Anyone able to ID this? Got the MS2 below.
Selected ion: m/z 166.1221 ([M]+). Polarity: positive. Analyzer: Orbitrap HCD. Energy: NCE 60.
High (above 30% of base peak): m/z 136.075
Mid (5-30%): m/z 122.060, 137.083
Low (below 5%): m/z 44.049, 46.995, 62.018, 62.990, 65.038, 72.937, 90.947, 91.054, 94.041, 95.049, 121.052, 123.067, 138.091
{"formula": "C10H16NO+", "smiles": "CC[N+](C)(C)c1cccc(O)c1", "name": "edrophonium"}
